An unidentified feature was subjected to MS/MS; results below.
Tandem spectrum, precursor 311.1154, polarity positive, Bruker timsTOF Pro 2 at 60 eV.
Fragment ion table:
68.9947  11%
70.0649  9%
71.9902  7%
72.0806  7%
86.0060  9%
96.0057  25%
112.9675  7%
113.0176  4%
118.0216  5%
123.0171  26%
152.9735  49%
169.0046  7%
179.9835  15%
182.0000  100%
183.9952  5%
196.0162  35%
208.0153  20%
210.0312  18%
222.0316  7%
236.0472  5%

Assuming [M+H]+, subtracting the adduct gives 311.1154 - 1.0073 = 310.1081 Da for the neutral.
A 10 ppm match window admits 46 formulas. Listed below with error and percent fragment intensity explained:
C10H20Cl2N6O +1.8 ppm, 82%
C11H17F3N4OS +2.0 ppm, 99%
C11H15ClN8O +7.7 ppm, 89%
The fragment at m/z 68.9947 argues against C11H15ClN8O, since only C11H17F3N4OS gives a fit, namely CF3+.
C11H17F3N4OS was retained as the molecular formula: +2.0 ppm, RDBE 4, best fragment agreement.
Product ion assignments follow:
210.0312 C6H7F3N3S+, loss of C5H11NO
208.0153 C6H5F3N3S+, loss of C5H13NO
196.0162 C5H5F3N3S+, loss of C6H13NO
182.0000 C4H3F3N3S+, loss of C7H15NO
179.9835 C4HF3N3S+, loss of C7H17NO
152.9735 C3F3N2S+, loss of C8H18N2O
72.0806 C4H10N+, loss of C7H8F3N3OS
70.0649 C4H8N+, loss of C7H10F3N3OS
68.9947 CF3+, loss of C10H18N4OS
Observed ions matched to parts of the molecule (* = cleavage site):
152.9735 *c1nnc(C(F)(F)F)s1
68.9947 *C(F)(F)F
The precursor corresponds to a C11H17F3N4OS species with structure OCCCN1CCCN(c2nnc(C(F)(F)F)s2)CC1.
